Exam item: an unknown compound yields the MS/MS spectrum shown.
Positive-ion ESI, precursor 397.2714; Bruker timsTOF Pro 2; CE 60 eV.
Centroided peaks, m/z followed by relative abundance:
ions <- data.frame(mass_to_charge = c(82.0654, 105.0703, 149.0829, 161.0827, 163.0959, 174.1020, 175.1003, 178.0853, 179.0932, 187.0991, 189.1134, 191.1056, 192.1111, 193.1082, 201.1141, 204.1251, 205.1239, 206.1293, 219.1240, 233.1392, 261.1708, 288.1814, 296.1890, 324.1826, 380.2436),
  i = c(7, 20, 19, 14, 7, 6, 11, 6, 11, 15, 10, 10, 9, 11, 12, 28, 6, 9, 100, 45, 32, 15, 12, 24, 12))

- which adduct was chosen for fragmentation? [M+H]+
- Neutral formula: C22H32N6O
- Give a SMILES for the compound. C1C(OC)CN(c2cc(N3CCN(CCc4ccccc4)CC3)ncn2)C1CN
